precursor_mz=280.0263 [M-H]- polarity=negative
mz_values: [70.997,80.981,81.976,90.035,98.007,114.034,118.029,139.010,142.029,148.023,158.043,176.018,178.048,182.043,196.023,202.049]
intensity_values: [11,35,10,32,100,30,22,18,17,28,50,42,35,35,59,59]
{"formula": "C10H10F3NO3S", "precursor_ion": "C10H9F3NO3S-", "groups": "carboxylic acid; amide; thiophene; trifluoromethyl", "smiles": "CC(CC(=O)Nc1cc(C(=O)O)cs1)C(F)(F)F", "instrument": "Bruker timsTOF Pro 2", "collision_energy": "40 eV", "ccs": "154.7"}
